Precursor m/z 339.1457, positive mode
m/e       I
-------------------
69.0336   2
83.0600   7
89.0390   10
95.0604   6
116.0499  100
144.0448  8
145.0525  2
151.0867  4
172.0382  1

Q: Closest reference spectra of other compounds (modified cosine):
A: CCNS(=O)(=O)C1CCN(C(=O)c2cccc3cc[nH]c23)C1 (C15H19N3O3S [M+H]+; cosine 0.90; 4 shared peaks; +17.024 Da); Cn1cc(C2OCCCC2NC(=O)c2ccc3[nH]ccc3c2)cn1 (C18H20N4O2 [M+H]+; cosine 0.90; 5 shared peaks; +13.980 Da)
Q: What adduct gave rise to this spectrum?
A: [M+H]+
Q: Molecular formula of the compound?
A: C18H18N4O3
Q: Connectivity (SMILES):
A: Cn1nccc1C1OCCC1NC(=O)c1cc(O)nc2ccccc12
Q: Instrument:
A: Bruker timsTOF Pro 2
Q: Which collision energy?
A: 60 eV
Q: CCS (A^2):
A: 176.1
